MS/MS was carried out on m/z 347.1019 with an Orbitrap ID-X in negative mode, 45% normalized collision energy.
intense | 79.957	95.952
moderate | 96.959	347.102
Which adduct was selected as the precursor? [M-H]-. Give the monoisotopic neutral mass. 348.1104. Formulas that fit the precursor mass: C13H13FN8O3 (-0.8 ppm), C10H22F2N4O3S2 (-2.8 ppm), C12H20N4O6S (-3.4 ppm), C12H26ClO7P (-3.7 ppm); 53 CHNOPSFCl formulas within 5 ppm. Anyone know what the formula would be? C12H20N4O6S. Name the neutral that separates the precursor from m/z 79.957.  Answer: C12H19N4O3. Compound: Relebactam. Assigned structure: O=C(NC1CCNCC1)C1CCC2CN1C(=O)N2OS(=O)(=O)O.
